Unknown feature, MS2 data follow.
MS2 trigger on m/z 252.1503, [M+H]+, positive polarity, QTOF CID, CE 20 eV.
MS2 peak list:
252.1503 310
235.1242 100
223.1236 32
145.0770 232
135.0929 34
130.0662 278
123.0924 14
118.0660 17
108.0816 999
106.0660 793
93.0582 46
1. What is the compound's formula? C16H17N3
2. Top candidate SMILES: Cc1ncccc1CNCc1cc2ccccc2[nH]1
